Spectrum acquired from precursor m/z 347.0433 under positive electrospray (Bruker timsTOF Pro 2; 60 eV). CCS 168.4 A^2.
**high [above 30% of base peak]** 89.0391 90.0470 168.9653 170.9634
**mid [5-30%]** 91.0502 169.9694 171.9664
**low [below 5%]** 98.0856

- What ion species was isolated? [M+H]+
- If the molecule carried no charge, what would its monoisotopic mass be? 346.0351
- Molecular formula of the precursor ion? C13H20BrN2O2S+
- Exercise: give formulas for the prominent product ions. 168.9653 C7H6Br+; 90.0470 C7H6+; 89.0391 C7H5+
- The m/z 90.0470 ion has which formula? C7H6+
- Neutral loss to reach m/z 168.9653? C6H14N2O2S
- Determine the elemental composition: C13H19BrN2O2S
- From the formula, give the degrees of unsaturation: 5
- Functional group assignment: tertiary amine; sulfonamide; benzene ring; aryl bromide
- SMILES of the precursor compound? CS(=O)(=O)N1CCCN(Cc2ccc(Br)cc2)CC1
- Can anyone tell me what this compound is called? 1-[(4-bromophenyl)methyl]-4-methanesulfonyl-1,4-diazepane
